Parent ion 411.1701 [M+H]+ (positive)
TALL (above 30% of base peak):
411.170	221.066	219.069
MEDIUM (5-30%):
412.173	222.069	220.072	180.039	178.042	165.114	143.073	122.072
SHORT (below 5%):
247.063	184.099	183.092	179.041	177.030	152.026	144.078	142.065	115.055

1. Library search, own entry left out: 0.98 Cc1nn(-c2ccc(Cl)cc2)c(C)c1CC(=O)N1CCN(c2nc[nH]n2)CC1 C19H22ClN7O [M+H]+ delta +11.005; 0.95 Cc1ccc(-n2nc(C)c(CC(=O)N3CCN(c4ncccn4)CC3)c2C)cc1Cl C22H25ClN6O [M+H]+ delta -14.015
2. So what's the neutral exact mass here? 410.1622
3. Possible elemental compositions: C18H23F5N2O3 (-0.1 ppm), C21H23ClN6O (+1.6 ppm), C17H27FO10 (+9.7 ppm); 147 CHNOPSFCl formulas within 10 ppm
4. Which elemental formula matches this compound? C21H23ClN6O
5. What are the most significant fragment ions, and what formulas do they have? 219.069 C12H12ClN2+; 165.114 C8H13N4+; 122.072 C6H8N3+
6. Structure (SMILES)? Cc1nn(-c2ccc(Cl)cc2)c(C)c1CC(=O)N1CCN(c2ncccn2)CC1
7. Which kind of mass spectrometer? Bruker timsTOF Pro 2
8. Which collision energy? 20/40/60 eV combined
9. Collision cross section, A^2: 210.4
